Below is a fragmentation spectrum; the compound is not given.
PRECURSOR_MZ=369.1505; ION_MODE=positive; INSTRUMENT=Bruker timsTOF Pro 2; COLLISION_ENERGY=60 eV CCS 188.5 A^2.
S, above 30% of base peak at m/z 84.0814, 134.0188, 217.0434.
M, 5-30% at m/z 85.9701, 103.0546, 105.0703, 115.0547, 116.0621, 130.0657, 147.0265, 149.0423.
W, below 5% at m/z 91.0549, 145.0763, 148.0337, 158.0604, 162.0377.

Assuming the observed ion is [M+H]+, M is 369.1505 - 1.0073 = 368.1432 Da.
Accurate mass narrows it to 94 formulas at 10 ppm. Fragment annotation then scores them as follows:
C15H21FN6O2S +0.4 ppm, 70%
C16H25N4O2PS -1.0 ppm, 70%
C17H25ClN4OS -1.5 ppm, 70%
C18H20N6OS +3.5 ppm, 70%
Rather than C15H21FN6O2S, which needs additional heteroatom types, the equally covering C18H20N6OS is selected (+3.5 ppm, RDBE 12).
Sub-formulas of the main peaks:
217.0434 C11H9N2OS+, loss of C7H12N4
84.0814 C5H10N+, loss of C13H11N5OS; tetrahydropyridinium (piperidine type)
Possible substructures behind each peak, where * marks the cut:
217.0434 *C(=O)Nc1ncc(-c2ccccc2C)s1
84.0814 *C1CCCN(*)C1
Taken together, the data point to Cc1ccccc1-c1cnc(NC(=O)N2CCCC(n3ccnn3)C2)s1 (C18H20N6OS).
